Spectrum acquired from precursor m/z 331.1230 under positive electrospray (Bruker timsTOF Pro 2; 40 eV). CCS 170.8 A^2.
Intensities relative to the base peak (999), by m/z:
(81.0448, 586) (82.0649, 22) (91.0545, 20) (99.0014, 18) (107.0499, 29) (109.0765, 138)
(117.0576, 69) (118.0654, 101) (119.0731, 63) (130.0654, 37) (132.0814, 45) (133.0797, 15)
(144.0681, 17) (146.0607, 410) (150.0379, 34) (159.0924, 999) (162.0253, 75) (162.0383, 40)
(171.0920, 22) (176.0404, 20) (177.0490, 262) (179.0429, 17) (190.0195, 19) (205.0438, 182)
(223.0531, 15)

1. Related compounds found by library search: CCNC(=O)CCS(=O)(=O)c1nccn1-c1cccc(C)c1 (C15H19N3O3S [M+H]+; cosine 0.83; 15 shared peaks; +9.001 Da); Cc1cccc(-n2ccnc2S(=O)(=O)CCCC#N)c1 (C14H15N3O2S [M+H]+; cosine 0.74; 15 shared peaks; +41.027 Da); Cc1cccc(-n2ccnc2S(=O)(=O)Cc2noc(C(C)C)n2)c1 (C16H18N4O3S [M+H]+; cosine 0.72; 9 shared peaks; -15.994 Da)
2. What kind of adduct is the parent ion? [M+H]+
3. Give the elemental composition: C16H18N4O2S
4. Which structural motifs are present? sulfone; benzene ring; imidazole; pyrazole
5. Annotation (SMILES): Cc1cccc(-n2ccnc2S(=O)(=O)CCCc2cn[nH]c2)c1
